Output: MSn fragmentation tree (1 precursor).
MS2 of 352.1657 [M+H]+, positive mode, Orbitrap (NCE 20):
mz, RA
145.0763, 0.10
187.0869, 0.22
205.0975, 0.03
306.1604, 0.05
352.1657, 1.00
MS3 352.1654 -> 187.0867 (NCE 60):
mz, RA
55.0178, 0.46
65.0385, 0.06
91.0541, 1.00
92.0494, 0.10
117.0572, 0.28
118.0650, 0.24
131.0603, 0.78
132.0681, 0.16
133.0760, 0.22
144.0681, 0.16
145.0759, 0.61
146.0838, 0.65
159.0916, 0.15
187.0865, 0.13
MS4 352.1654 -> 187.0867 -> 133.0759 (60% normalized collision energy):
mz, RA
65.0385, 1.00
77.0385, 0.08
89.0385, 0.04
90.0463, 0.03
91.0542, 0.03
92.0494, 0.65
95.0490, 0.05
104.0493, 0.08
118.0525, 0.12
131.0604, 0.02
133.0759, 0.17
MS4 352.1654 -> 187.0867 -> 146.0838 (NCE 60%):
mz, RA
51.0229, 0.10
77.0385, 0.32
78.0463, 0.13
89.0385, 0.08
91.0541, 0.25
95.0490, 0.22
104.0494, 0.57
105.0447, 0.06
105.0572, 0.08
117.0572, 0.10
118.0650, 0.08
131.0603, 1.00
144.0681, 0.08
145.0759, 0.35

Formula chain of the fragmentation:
C20H22N3O3+ -(C9H11NO2)-> C11H11N2O+ -(C3H2O)-> C8H9N2+
C20H22N3O3+ -(C9H11NO2)-> C11H11N2O+ -(C2HO)-> C9H10N2+
{"formula": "C20H21N3O3", "smiles": "Cn1cnc2cc(CCC(=O)NC(Cc3ccccc3)C(=O)O)ccc21"}
